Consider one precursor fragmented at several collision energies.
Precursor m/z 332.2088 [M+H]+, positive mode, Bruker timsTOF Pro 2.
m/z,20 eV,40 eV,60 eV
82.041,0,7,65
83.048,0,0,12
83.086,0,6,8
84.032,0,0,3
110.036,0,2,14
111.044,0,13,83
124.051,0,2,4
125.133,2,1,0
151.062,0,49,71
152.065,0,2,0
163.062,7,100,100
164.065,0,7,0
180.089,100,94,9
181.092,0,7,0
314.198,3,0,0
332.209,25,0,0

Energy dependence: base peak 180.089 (C7H10N5O+) at low CE -> 163.062 (C7H7N4O+) at high CE.
- Fragment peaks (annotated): 180.089 C7H10N5O+, 163.062 C7H7N4O+, 151.062 C6H7N4O+, 83.048 C5H7O+
- Chemical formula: C17H25N5O2
- What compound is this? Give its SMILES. CC(C)C1CCC(C(=O)NCCc2nnc3c(=O)[nH]ccn23)CC1
